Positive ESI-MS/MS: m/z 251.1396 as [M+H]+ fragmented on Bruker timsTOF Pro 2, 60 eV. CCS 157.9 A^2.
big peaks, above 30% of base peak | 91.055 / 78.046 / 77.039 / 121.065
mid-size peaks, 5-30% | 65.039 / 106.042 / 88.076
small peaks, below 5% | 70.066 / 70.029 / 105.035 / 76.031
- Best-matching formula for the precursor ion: C13H19N2O3+
- List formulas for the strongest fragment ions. 91.055 C7H7+, 78.046 C6H6+, 77.039 C6H5+
- Give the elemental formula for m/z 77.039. C6H5+
- Structurally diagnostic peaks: 91.055 = benzyl/tropylium; 77.039 = phenyl
- Give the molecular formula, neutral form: C13H18N2O3
- double_bond_equivalents: 6
- What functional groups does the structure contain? methoxy, urea, benzene ring, morpholine
- Putative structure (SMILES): COc1cccc(CNC(=O)N2CCOCC2)c1
